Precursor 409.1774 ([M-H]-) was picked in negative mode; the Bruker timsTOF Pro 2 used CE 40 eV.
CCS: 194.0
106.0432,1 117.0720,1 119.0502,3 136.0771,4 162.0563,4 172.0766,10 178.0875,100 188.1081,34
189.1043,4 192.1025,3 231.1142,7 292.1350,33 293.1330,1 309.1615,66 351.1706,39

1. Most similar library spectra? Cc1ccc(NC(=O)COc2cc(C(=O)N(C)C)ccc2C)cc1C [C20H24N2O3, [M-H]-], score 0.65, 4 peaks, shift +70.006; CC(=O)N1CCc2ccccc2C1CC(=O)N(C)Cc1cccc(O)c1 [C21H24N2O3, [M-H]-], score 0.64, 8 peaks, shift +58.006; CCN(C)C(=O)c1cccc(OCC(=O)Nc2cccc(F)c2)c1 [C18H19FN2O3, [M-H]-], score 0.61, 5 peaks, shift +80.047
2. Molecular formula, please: C23H26N2O5
3. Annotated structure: CC(=O)N1CCc2ccccc2C1CC(=O)NCCc1ccc(OCC(=O)O)cc1
